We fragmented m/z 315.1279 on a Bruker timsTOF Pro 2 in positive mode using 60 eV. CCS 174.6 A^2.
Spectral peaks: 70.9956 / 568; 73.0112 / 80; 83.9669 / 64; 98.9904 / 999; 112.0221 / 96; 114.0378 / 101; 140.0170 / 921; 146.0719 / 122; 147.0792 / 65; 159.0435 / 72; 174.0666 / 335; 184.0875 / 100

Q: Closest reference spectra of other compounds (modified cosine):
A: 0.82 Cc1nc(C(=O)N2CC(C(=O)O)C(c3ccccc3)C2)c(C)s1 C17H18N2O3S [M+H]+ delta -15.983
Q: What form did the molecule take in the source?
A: [M+H]+
Q: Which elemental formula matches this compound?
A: C16H18N4OS
Q: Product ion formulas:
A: 184.0875 C11H10N3+, 174.0666 C9H8N3O+, 146.0719 C8H8N3+, 140.0170 C6H6NOS+, 114.0378 C5H8NS+
Q: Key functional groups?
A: amide, benzene ring, imidazole, thiazole
Q: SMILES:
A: Cc1ccc2c(c1)nc(NC(=O)c1nc(C)sc1C)n2CC
Q: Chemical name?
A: N-(1-ethyl-5-methyl-1H-1,3-benzodiazol-2-yl)-2,5-dimethyl-1,3-thiazole-4-carboxamide
